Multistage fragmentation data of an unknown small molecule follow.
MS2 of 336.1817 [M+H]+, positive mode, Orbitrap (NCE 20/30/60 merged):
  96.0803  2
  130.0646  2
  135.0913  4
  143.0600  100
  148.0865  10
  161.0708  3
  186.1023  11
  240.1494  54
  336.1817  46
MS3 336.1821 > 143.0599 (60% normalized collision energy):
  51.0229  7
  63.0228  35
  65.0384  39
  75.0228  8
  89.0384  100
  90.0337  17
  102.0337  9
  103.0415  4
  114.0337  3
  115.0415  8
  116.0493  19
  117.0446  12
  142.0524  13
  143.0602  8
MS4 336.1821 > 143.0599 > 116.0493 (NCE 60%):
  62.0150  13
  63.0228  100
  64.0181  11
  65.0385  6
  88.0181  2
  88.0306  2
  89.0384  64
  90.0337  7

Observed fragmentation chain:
C19H22N5O+ -(C10H15N3O)-> C9H7N2+ -(CHN)-> C8H6N+
{"formula": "C19H21N5O", "smiles": "c1cnc(OCC2CCCN(Cc3ccc4nccnc4c3)C2)cn1"}
